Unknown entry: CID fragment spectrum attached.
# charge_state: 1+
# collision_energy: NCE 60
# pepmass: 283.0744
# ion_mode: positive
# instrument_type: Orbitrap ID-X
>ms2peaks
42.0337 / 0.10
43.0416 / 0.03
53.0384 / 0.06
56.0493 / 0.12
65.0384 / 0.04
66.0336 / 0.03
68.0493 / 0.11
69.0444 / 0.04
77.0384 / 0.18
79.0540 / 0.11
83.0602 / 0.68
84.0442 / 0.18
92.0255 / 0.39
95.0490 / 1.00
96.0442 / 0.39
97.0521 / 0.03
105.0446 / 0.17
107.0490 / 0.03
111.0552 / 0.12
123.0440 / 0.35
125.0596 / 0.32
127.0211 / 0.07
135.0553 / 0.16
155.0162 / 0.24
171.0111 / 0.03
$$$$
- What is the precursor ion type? [M+H]+
- what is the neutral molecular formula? C12H14N2O4S
- What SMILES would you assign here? COc1ccc(S(=O)(=O)NCc2ocnc2C)cc1
- Assigned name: 4-methoxy-N-[(4-methyl-1,3-oxazol-5-yl)methyl]benzene-1-sulfonamide
